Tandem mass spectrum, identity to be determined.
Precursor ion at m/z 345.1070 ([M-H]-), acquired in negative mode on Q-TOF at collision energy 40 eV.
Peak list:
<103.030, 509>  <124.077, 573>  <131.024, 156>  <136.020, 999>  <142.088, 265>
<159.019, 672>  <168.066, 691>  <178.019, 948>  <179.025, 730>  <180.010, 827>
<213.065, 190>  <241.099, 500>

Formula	C15H17F3N2O4
Smiles	O=C(NC1CCC(C(=O)O)CC1)c1ncccc1OCC(F)(F)F
